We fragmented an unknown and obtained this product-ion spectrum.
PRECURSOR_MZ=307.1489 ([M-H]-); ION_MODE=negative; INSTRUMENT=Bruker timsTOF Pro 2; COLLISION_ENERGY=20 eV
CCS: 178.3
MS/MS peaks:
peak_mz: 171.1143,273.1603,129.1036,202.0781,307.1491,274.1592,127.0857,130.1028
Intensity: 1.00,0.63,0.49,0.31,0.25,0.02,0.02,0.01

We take [M-H]-, so the intact neutral weighs 307.1489 + 1.0073 = 308.1562 Da.
Entry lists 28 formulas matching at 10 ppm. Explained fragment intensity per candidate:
C16H24N2O2S +1.1 ppm, 73%
C13H25FN2O3S -2.6 ppm, 73%
C13H28N2O2S2 -9.9 ppm, 73%
C16H24N2O2S and C13H28N2O2S2 explain the fragments about equally well. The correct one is C16H24N2O2S (+1.1 ppm, RDBE 6).
Identify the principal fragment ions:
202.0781 C8H14N2O2S-, loss of C8H9
171.1143 C8H15N2O2-, loss of C8H8S
129.1036 C6H13N2O-, loss of C10H10OS
The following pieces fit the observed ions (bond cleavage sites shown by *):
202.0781 *SCC(=O)NCC(=O)NC(C)(C)C
171.1143 *CC(=O)NCC(=O)NC(C)(C)C
129.1036 *NCC(=O)NC(C)(C)C
Record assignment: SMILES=Cc1cccc(CSCC(=O)NCC(=O)NC(C)(C)C)c1; formula=C16H24N2O2S
